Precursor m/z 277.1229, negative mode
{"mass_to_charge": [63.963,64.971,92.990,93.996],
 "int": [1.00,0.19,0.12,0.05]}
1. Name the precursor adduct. [M-H]-
2. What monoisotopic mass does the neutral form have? 278.1300
3. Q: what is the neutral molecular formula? C11H22N2O4S
4. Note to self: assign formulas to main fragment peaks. 92.990 CH3NO2S-, 64.971 HO2S-, 63.963 O2S-
5. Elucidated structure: CCC1CCN(S(=O)(=O)N(C)C(C)C(=O)O)CC1
6. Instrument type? Bruker timsTOF Pro 2
7. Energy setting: 60 eV
8. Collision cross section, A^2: 164.4
